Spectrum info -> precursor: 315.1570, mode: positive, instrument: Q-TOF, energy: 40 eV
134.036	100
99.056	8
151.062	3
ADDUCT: [M+H]+
NEUTRAL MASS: 314.1491
CANDIDATE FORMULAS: C15H18N6O2 (+1.9 ppm), C14H22F4O3 (-2.5 ppm), C9H20F2N6O4 (-5.4 ppm), C13H28Cl2N2O2 (-9.7 ppm); 40 CHNOPSFCl formulas within 10 ppm
FORMULA: C15H18N6O2
FRAGMENTS: 134.036 C6H4N3O+, 99.056 C4H7N2O+
RDBE: 10
SMILES: O(c1cnn(C)c1)C1CCCC1NC(=O)c1cnn(C)c1C#N
